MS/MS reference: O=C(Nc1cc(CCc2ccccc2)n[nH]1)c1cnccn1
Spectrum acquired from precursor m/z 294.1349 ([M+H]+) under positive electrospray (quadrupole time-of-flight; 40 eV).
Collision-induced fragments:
{276.1252, 100} C16H14N5+
{185.0703, 71}
{79.0300, 37} C4H3N2+
{198.0790, 5} C10H8N5+
{105.0709, 4} C8H9+
{214.0985, 4} C12H12N3O+
{107.0247, 4} C5H3N2O+
{198.1033, 4} C12H12N3+
{196.0877, 3} C12H10N3+
{184.0625, 3} C9H6N5+
{91.0551, 2} C7H7+
{136.0514, 2} C6H6N3O+
{158.0591, 2}
{120.0566, 2} C6H6N3+
CCS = 170.9
